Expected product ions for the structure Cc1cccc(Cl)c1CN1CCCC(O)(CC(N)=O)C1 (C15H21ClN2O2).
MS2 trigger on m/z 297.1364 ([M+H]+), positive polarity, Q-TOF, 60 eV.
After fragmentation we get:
77.039[35]
96.081[3]
102.047[6]
103.055[66]
104.062[24]
139.032[100]
